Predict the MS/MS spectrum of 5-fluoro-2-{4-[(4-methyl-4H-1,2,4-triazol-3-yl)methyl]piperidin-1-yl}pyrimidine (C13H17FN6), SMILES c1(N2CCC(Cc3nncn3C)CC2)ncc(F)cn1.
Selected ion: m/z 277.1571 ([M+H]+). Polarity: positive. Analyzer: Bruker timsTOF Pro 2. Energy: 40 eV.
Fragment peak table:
high (30-100%) | 110.0717 / 164.1189 / 178.0781
mid (5-30%) | 97.0638 / 98.0714 / 126.0467 / 134.0719 / 136.0873 / 149.0952 / 152.0629 / 152.1190 / 277.1582
